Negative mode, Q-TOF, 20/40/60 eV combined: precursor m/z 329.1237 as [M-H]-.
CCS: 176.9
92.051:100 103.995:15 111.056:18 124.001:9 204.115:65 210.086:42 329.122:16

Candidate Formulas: C11H27ClN4OS2 (-1.5 ppm), C14H17F3N4O2 (+1.9 ppm), C16H23FO4S (+2.6 ppm), C12H22F3N2O3P (-3.1 ppm); 57 CHNOPSFCl formulas within 10 ppm
Formula: C14H17F3N4O2
Fragments: 210.086 C7H11F3N3O-; 204.115 C11H14N3O-; 92.051 C6H6N-
Smiles: N(CC(F)(F)F)C(=O)N1CCN(C(=O)Cc2ccccn2)CC1
